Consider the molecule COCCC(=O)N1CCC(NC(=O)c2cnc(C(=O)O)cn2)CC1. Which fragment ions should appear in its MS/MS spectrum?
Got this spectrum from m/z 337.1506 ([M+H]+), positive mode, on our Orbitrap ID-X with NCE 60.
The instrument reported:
84.080 100
58.065 47
56.049 38
67.054 30
55.054 25
97.039 21
45.033 19
125.034 18
82.065 13
106.039 9
163.048 8
124.050 7
42.034 7
162.065 6
